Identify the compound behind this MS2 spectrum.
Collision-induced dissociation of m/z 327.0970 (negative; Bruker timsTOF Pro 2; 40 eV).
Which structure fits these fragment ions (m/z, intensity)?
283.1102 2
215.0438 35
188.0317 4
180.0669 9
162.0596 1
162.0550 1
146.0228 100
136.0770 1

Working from [M-H]-: M = 327.0970 + 1.0073 = 328.1043 Da.
Accurate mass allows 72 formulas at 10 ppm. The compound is C15H15F3N2O3 (+2.4 ppm, 8 rings plus double bonds).
Subformula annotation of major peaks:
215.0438 C9H6F3N2O-, loss of C6H8O2
180.0669 C9H10NO3-, loss of C6H4F3N
146.0228 C6H3F3N-, loss of C9H11NO3
Annotation: O=C(NC1CC2CC(C(=O)O)CC21)c1cc(C(F)(F)F)ccn1, C15H15F3N2O3
Stereochemical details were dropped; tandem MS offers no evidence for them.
